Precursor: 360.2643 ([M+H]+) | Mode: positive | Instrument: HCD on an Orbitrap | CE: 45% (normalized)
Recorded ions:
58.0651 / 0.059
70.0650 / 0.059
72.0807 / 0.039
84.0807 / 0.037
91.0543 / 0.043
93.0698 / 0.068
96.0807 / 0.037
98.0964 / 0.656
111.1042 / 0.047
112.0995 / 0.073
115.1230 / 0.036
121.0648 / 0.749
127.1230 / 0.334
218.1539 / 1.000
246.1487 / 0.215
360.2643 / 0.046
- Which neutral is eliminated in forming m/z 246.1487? C6H14N2
- Assigned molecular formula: C21H33N3O2
- Predicted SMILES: Cc1ccccc1OCC(=O)N1CCC(CN2CCN(C)CC2C)CC1
